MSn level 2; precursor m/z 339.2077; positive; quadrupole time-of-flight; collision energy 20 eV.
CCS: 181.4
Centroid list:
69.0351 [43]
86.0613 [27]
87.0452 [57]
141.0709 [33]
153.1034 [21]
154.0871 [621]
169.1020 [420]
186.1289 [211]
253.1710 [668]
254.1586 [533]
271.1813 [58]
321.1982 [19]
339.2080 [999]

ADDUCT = [M+H]+
FORMULA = C21H26N2O2
SMILES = CC(Cc1ccc2ccccc2c1)NC(=O)CCCNC(=O)C1CC1
